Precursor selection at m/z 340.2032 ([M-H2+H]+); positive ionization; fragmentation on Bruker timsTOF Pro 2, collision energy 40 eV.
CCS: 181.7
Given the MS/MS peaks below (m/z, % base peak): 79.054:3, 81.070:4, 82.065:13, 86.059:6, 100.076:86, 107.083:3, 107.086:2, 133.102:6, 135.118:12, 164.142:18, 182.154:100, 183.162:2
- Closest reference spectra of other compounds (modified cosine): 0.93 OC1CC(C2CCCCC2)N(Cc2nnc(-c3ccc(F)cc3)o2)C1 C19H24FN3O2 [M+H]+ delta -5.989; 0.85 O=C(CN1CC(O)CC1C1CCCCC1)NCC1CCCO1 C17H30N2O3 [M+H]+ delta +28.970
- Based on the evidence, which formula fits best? C20H27N3O2
- What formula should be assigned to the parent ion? C20H26N3O2+
- Fragment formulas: 182.154 C11H20NO+, 164.142 C11H18N+, 100.076 C5H10NO+
- Which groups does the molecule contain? amide; alcohol; tertiary amine; nitrile; benzene ring; pyrrolidine
- What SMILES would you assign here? N#Cc1ccccc1NC(=O)CCN1CC(O)CC1C1CCCCC1
